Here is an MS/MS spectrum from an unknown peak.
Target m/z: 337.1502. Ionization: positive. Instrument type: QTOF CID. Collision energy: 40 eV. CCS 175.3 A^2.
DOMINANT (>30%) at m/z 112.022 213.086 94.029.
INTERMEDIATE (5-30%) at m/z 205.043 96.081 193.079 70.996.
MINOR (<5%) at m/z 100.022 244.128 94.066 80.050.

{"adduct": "[M+H]+", "formula": "C16H21FN4OS", "smiles": "Cc1nc(CN2CC(F)CC2CN(C)C(=O)c2cc[nH]c2)cs1"}
